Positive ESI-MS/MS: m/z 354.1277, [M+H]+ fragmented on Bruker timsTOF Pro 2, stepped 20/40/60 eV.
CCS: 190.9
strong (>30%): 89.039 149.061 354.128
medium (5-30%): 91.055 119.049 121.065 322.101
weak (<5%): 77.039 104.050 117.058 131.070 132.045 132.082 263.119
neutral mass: 353.1198
precursor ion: C19H20N3O2S+
fragments: 322.101 C18H16N3OS+, 149.061 C9H9O2+, 121.065 C8H9O+, 91.055 C7H7+, 89.039 C7H5+
neutral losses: CH4O (methanol) to 322.101
diagnostic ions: 91.055 = benzyl/tropylium; 77.039 = phenyl
formula: C19H19N3O2S
rdbe: 12
groups: amide; methoxy; benzene ring
name: N-[5-(2,4-dimethylphenyl)-1,3,4-thiadiazol-2-yl]-3-(methoxymethyl)benzamide
smiles: COCc1cccc(C(=O)Nc2nnc(-c3ccc(C)cc3C)s2)c1
